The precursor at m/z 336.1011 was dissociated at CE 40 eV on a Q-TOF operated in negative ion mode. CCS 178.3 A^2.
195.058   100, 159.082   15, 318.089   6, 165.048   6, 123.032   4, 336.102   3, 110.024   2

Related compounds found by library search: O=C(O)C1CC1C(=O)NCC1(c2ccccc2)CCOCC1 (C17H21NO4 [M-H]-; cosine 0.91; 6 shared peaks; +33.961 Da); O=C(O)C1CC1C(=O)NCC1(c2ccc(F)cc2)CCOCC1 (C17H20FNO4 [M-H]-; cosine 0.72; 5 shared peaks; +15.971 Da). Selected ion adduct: [M-H]-. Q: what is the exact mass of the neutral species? 337.1081. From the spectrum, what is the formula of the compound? C17H20ClNO4. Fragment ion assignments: 318.089 C17H17ClNO3-, 195.058 C11H12ClO-, 165.048 C10H10Cl-, 159.082 C11H11O-, 123.032 C6H5NO2-. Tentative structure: c1ccc(C2(CNC(=O)C3CC3C(=O)O)CCOCC2)cc1Cl.
